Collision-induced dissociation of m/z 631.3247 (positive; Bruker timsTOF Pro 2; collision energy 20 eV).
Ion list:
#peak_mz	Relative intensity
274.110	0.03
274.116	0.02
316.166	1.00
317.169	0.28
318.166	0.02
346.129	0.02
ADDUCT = [2M+H]+
FORMULA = C17H21N3O3
PRECURSOR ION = C34H43N6O6+
